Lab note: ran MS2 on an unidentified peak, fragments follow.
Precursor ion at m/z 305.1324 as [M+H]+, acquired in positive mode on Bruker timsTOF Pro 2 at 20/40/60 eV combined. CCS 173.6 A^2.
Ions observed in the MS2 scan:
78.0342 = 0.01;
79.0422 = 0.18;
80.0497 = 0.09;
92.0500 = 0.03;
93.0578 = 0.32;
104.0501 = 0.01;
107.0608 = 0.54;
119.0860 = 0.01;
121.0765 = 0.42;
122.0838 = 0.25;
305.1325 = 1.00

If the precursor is [M+H]+, then M = 305.1324 - 1.0073 = 304.1251 Da.
Neutral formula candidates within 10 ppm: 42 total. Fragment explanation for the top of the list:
C9H20N8S2 -0.4 ppm, 100%
C14H14F2N6 +1.1 ppm, 100%
C16H20N2O2S +1.9 ppm, 100%
C11H15F3N6O -2.7 ppm, 100%
Fragment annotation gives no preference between C16H20N2O2S and C9H20N8S2; C16H20N2O2S is the formula (+1.9 ppm, RDBE 8).
Candidate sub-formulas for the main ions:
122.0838 C7H10N2+, loss of C9H11O2S
121.0765 C7H9N2+, loss of C9H12O2S
107.0608 C6H7N2+, loss of C10H14O2S
93.0578 C6H7N+, loss of C10H14NO2S
92.0500 C6H6N+, loss of C10H15NO2S
80.0497 C5H6N+, loss of C11H15NO2S
79.0422 C5H5N+, loss of C11H16NO2S
Assigned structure Cc1cc(C)c(S(=O)(=O)N(C)Cc2cccnc2)c(C)c1; molecular formula C16H20N2O2S.
